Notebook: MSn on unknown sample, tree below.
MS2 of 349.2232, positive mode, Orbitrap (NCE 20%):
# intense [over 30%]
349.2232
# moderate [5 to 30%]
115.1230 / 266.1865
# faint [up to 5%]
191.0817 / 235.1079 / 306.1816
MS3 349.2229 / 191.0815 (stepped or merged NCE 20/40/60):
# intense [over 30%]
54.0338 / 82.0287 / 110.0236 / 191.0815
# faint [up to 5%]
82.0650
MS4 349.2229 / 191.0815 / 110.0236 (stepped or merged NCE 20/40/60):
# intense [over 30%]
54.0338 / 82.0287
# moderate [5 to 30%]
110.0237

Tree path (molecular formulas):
C18H29N4O3+, minus C8H18N2O gives C10H11N2O2+, minus C5H7N gives C5H4NO2+
adduct: [M+H]+
formula: C18H28N4O3
smiles: CCN1CCN(C(=O)CC2CCN(C(=O)c3ocnc3C)CC2)CC1
